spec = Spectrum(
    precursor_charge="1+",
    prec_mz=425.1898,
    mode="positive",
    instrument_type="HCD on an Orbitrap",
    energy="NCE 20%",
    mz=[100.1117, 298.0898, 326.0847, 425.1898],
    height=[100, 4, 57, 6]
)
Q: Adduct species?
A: [M+H]+
Q: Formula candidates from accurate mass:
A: C18H27F3N2O6 (+0.9 ppm), C24H28N2O3S (+1.1 ppm), C14H29FN8O2S2 (-3.2 ppm); 79 CHNOPSFCl formulas within 5 ppm
Q: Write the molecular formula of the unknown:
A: C24H28N2O3S
Q: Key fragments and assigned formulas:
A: 326.0847 C18H16NO3S+; 298.0898 C17H16NO2S+; 100.1117 C6H14N+
Q: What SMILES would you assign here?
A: Cc1cc(C)c2c(=O)cc(C(=O)NCC(c3cccs3)N3CCCCCC3)oc2c1
